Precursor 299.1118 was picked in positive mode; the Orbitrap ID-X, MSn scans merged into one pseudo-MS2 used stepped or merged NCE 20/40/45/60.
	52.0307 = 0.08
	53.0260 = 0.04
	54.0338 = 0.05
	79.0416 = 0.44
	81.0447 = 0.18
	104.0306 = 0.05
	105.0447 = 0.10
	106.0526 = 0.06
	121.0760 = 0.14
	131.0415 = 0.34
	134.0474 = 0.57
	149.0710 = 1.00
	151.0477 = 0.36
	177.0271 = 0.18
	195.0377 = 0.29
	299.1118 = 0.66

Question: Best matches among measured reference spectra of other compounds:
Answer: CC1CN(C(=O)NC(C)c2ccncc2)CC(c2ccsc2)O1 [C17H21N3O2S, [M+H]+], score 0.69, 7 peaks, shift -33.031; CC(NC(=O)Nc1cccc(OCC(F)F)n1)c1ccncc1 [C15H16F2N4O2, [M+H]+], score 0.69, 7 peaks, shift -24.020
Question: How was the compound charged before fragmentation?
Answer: [M+H]+
Question: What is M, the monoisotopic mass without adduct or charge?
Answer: 298.1041
Question: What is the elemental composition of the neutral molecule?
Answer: C13H13F3N4O
Question: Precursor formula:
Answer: C13H14F3N4O+
Question: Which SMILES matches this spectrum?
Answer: CCc1ccncc1NC(=O)c1ccn(CC(F)(F)F)n1
